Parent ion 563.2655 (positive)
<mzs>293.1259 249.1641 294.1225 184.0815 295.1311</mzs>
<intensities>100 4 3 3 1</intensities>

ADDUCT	[2M+Na]+
FORMULA	C16H18N2O2
INSTRUMENT	Bruker timsTOF Pro 2
COLLISION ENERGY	20/40/60 eV combined
CCS	239.1
